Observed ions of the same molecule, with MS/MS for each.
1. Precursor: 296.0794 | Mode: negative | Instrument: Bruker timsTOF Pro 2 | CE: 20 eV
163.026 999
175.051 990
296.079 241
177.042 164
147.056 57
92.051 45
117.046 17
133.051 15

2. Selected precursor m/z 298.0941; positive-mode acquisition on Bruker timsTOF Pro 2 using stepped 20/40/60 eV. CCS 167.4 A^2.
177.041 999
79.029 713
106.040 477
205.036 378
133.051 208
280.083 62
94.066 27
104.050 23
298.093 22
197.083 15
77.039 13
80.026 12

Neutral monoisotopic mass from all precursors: 297.0867 from 296.0794 as [M-H]-; 297.0868 from 298.0941 as [M+H]+.
{"formula": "C14H11N5O3", "fragments": "from the [M-H]- precursor, 177.042 C7H5N4O2-, 163.026 C6H3N4O2-, 92.051 C6H6N-", "name": "2-[5-oxo-3-(pyrazin-2-yl)-4,5-dihydro-1,2,4-oxadiazol-4-yl]-N-phenylacetamide", "smiles": "O=C(Cn1c(-c2cnccn2)noc1=O)Nc1ccccc1"}
